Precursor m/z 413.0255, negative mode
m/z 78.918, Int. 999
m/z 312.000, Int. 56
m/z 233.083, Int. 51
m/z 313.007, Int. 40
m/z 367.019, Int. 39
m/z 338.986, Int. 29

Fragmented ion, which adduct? [M+HCOO]-
What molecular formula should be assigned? C17H13BrN4O
Best-matching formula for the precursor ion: C18H14BrN4O3-
Annotated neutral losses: CH2O2 (formic acid from the adduct) to 367.019
In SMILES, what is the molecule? C=CC(=O)Nc1ccc2ncnc(Nc3cccc(Br)c3)c2c1
Which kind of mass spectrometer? Orbitrap ID-X
Which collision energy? NCE 60
